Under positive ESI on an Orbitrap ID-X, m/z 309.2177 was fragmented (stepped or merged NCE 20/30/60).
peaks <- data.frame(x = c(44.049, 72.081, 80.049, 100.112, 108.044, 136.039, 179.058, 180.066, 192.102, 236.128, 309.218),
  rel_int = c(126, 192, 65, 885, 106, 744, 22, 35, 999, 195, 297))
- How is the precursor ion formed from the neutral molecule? [M+H]+
- Empirical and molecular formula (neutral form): C17H28N2O3
- What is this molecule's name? Oxybuprocaine
- Translate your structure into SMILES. C(CN(CC)CC)OC(=O)c1ccc(N)c(OCCCC)c1
